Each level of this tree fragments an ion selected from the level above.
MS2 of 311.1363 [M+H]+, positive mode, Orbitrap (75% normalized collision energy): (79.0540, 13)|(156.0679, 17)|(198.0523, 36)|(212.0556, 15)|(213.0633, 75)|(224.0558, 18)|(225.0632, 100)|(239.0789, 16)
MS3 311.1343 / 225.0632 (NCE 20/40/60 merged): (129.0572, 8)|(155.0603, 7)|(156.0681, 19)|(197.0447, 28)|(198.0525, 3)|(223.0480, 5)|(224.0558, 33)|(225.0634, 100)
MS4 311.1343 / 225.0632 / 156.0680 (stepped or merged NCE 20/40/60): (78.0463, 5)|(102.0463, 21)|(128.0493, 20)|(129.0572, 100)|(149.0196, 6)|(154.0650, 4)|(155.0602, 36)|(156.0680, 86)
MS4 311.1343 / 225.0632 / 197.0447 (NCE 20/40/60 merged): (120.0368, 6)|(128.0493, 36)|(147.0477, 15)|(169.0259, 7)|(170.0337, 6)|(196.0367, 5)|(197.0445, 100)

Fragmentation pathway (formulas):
C16H18F3N2O+, minus C5H10O gives C11H8F3N2+, minus CF3 gives C10H8N2+
C16H18F3N2O+, minus C5H10O gives C11H8F3N2+, minus CH2N gives C10H6F3N+
Molecular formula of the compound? C16H17F3N2O. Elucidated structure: OCC1CCCN(c2ccnc3cc(C(F)(F)F)ccc23)C1. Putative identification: {1-[7-(trifluoromethyl)quinolin-4-yl]piperidin-3-yl}methanol.
